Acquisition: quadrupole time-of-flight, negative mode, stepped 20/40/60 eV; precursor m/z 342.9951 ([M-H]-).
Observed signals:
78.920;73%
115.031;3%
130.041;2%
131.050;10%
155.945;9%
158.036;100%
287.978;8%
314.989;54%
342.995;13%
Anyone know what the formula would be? C13H9BrN6O. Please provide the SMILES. O=C(Nc1ccc(-n2cnnn2)cc1)c1cncc(Br)c1.
